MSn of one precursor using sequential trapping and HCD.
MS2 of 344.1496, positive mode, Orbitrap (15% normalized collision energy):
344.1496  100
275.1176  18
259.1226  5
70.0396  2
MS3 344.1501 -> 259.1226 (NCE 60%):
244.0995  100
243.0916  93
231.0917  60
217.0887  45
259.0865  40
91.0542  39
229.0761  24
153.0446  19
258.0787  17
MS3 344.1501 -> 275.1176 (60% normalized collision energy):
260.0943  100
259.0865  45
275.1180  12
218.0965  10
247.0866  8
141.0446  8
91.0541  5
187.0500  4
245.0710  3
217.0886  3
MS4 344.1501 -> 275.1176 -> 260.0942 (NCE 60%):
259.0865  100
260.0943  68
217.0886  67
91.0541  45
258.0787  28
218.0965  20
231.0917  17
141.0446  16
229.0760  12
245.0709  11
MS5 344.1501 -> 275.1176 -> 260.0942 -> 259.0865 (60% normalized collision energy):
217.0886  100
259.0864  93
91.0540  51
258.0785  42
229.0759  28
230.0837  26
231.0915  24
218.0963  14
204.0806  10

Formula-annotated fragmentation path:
C20H18N5O+ -(C2H3N3O)-> C18H15N2+
C20H18N5O+ -(C2H3N3)-> C18H15N2O+ -(CH3)-> C17H12N2O+ -(H)-> C17H11N2O+
So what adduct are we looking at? [M+H]+. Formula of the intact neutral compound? C20H17N5O. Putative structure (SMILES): C(=O)(Nn1cnnc1)c1cc(-c2ccc(CC)cc2)nc2ccccc12.
